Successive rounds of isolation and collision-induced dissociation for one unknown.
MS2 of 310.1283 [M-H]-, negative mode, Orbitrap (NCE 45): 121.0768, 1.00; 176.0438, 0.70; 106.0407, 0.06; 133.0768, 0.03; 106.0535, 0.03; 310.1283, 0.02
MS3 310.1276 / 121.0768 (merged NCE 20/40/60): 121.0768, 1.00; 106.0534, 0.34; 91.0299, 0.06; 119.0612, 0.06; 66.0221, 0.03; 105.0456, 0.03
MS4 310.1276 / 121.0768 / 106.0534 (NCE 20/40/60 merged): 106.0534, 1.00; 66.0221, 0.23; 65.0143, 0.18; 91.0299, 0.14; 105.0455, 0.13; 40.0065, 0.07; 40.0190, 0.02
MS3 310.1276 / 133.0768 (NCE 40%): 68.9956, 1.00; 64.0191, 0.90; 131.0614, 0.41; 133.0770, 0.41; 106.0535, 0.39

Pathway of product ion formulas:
C14H15F3N5-, minus C7H6F3N3 gives C7H9N2-, minus CH3 gives C6H6N2-
C14H15F3N5-, minus C6H6F3N3 gives C8H9N2-
FORMULA	C14H16F3N5
SMILES	Cc1cc(C(F)(F)F)nc(N2CCC(c3ncc[nH]3)CC2)n1
